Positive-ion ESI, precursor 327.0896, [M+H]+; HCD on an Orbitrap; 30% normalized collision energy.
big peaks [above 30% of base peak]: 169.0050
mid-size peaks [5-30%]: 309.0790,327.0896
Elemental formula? C18H15ClN2O2. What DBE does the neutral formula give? 12.
